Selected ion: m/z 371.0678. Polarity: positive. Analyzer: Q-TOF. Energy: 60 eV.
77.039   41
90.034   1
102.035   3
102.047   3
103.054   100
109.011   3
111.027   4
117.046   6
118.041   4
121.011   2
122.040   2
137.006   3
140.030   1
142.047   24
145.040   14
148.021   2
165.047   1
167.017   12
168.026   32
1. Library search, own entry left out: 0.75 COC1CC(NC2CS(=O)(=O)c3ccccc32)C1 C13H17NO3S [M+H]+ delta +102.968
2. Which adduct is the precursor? [M+H]+
3. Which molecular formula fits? C16H13F3N2O3S
4. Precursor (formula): C16H14F3N2O3S+
5. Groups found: sulfone; urea; benzene ring; trifluoromethyl
6. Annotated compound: 3-(1,1-dioxo-2,3-dihydro-1lambda6-benzothiophen-3-yl)-1-[2-(trifluoromethyl)phenyl]urea
7. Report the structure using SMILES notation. O=C(Nc1ccccc1C(F)(F)F)NC1CS(=O)(=O)c2ccccc21
